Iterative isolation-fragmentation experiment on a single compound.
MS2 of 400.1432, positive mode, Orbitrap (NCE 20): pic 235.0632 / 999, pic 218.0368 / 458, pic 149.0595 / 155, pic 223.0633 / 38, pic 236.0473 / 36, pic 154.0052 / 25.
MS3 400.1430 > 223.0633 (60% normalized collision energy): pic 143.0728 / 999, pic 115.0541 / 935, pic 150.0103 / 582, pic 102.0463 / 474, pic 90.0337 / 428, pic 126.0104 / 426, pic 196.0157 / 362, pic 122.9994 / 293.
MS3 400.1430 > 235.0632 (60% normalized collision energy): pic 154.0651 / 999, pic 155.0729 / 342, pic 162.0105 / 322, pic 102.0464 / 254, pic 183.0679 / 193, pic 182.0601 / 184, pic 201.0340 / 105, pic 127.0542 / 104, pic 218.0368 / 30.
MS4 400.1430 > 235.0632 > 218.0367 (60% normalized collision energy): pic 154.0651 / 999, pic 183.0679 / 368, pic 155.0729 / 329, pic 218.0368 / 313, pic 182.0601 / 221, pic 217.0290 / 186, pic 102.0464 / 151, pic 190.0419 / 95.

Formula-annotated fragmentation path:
C21H23ClN3O3+ -(C10H11NO2)-> C11H12ClN2O+
C21H23ClN3O3+ -(C9H11NO2)-> C12H12ClN2O+ -(H3N)-> C12H9ClNO+
Determine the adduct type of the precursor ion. [M+H]+. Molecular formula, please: C21H22ClN3O3. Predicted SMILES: CCOc1ccc(C(=O)N2CCC3(CC2)NC(=O)c2cccc(Cl)c2N3)cc1. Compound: 8'-CHLORO-1-(4-ETHOXYBENZOYL)-3',4'-DIHYDRO-1'H-SPIRO[PIPERIDINE-4,2'-QUINAZOLIN]-4'-ONE.
